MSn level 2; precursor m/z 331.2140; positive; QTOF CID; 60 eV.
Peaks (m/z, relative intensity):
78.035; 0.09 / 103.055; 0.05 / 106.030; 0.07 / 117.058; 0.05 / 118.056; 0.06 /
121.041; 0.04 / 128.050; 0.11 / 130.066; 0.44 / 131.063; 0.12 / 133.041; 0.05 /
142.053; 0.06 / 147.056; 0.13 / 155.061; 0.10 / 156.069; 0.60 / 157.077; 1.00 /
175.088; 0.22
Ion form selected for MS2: [M+H]+. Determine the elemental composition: C18H26N4O2. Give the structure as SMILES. O=C(NCCC(=O)N1CCCCC1)c1cccnc1N1CCCC1. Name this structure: N-[3-oxo-3-(piperidin-1-yl)propyl]-2-(pyrrolidin-1-yl)pyridine-3-carboxamide.
